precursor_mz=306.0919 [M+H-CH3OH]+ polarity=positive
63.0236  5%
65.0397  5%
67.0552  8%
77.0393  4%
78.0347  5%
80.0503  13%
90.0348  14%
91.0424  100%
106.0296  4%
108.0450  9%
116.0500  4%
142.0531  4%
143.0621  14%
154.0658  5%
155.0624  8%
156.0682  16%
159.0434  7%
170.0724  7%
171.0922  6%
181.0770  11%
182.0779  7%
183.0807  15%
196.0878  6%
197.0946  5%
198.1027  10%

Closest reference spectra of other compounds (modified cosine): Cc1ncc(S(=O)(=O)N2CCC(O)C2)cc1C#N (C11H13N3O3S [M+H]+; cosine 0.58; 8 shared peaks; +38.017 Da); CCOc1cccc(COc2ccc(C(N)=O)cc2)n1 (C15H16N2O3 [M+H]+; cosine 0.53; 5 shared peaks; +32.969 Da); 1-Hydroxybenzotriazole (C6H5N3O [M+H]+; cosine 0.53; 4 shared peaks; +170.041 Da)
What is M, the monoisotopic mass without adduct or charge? 337.1096
What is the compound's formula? C15H19N3O4S
Write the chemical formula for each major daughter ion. 198.1027 C12H12N3+; 181.0770 C12H9N2+; 91.0424 C6H5N+; 90.0348 C6H4N+; 67.0552 C5H7+
Unsaturation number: 8
Detected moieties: methoxy; aniline nitrogen; sulfonamide; benzene ring
Structure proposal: COC(C)(c1nc(-c2cccc(NS(C)(=O)=O)c2)no1)C1CC1
Instrument: Bruker timsTOF Pro 2
Energy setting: 60 eV
CCS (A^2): 169.3
